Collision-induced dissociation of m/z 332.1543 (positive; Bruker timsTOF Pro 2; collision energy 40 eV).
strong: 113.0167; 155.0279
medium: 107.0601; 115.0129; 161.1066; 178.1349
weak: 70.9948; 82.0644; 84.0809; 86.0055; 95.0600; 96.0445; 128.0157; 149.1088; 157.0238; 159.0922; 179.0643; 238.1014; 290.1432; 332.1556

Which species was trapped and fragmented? [M+H]+. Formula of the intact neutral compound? C16H21N5OS. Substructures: amide; tertiary amine; aniline nitrogen; pyridine; pyrrolidine; thiazole. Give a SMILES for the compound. CC(=O)Nc1nc(CN2CCC(CNc3ccccn3)C2)cs1.
